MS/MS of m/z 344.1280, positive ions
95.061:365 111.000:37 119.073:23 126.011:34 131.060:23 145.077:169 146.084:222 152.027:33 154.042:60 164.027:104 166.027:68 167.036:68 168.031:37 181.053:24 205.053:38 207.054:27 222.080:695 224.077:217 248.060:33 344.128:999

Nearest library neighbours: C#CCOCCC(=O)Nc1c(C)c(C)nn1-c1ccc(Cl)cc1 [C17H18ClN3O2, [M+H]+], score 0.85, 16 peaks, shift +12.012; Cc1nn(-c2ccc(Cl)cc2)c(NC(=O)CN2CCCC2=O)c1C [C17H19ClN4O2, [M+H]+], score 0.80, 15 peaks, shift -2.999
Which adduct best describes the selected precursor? [M+H]+
What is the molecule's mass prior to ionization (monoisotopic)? 343.1200
Which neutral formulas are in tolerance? C17H18ClN5O (+2.1 ppm), C13H23ClFNO6 (+2.7 ppm), C10H20F2N5O4P (-4.0 ppm), C11H19F2N3O7 (+4.7 ppm), C13H22N5O2PS (-7.2 ppm); 66 CHNOPSFCl formulas within 10 ppm
MolecularFormula: C17H18ClN5O
Peak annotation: 222.080 C11H13ClN3+; 205.053 C11H10ClN2+; 95.061 C5H7N2+
Anyone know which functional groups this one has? amide; benzene ring; pyrazole; aryl chloride
Enter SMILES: Cc1nn(-c2ccc(Cl)cc2)c(NC(=O)Cc2cnn(C)c2)c1C
Instrument: Bruker timsTOF Pro 2
Which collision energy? stepped 20/40/60 eV
CCS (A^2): 178.7
